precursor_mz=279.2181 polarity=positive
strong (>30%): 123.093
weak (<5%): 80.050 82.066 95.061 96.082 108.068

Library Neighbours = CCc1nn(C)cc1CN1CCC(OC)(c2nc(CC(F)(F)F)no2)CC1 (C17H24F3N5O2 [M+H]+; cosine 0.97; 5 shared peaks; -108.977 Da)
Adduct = [M+H]+
Formula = C15H26N4O
Smiles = CCc1nn(C)cc1CN1CCCC(CC(N)=O)CC1
Instrument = Bruker timsTOF Pro 2
Collision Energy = 40 eV
Ccs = 167.2
